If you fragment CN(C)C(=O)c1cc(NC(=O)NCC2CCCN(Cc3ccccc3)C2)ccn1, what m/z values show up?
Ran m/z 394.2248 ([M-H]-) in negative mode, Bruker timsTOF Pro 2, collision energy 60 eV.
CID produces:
[92.0384, 0.235] "C5H4N2-"; [93.0461, 0.325] "C5H5N2-"; [120.0327, 0.064]; [120.0557, 0.028] "C6H6N3-"; [149.0597, 0.307]; [164.0835, 1.000] "C8H10N3O-"
CCS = 207.3
